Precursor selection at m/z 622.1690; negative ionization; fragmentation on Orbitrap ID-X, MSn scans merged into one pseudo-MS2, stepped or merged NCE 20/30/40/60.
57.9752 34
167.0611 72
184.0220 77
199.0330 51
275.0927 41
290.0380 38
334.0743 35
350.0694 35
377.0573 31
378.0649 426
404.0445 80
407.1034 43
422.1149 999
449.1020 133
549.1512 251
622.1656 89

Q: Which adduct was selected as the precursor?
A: [M-H]-
Q: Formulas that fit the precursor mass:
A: C29H27F2N7O5S (+0.1 ppm), C21H31F2N9O7S2 (+1.1 ppm), C19H34Cl2F6N7O3P (+3.3 ppm), C25H39Cl2F3NO7P (-4.9 ppm); 428 CHNOPSFCl formulas within 5 ppm
Q: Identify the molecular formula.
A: C29H27F2N7O5S
Q: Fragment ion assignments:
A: 549.1512 C27H23F2N6O3S-
Q: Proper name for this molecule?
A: Relugolix
Q: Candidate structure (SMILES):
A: CONC(=O)Nc1ccc(-c2sc3c(c2CN(C)C)c(=O)n(-c2ccc(OC)nn2)c(=O)n3Cc2c(F)cccc2F)cc1
